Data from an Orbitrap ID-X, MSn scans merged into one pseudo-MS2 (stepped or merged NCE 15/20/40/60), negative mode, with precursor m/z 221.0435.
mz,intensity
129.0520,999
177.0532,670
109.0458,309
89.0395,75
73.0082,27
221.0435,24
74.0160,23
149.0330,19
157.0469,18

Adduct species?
[M-H]-
What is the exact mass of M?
222.0504
Neutral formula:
C9H9F3O3
Assigned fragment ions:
177.0532 C8H8F3O-, 129.0520 C7H7F2-, 89.0395 C7H5-
Suggested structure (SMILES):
CC(C)c1occ(C(F)(F)F)c1C(=O)O
